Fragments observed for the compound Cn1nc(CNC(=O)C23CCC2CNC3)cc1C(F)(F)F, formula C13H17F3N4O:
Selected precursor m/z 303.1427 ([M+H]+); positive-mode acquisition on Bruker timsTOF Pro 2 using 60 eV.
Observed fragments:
163.0481 100 C6H6F3N2+
110.0214 15
96.0810 81 C6H10N+
94.0655 82 C6H8N+
93.0577 4
81.0575 33
80.0507 37
79.0549 24
78.0340 3 C5H4N+
77.0390 32 C6H5+
68.0501 3 C4H6N+
67.0547 2 C5H7+
CCS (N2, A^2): 172.0
